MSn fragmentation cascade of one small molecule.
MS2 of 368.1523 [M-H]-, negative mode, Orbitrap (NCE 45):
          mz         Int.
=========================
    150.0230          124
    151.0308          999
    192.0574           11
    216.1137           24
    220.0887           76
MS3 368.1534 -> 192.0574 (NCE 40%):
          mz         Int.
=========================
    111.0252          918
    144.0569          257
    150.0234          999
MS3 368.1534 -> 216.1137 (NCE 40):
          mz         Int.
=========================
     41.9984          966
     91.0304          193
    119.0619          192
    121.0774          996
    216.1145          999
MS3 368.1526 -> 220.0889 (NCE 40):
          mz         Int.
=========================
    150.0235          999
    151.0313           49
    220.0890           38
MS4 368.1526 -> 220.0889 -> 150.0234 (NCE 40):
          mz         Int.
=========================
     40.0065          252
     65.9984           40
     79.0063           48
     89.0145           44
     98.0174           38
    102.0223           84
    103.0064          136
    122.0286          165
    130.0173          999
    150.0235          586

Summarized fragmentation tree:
C19H19FN5O2- -(C10H12N2O)-> C9H7FN3O-
C19H19FN5O2- -(C7H5FN2O)-> C12H14N3O-
C19H19FN5O2- -(C8H8N2O)-> C11H11FN3O- -(C4H8N)-> C7H3FN2O-
1. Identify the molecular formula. C19H20FN5O2
2. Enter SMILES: O=C(c1n[nH]c2c1CCCC2)N1CCC(Nc2nc3c(F)cccc3o2)C1
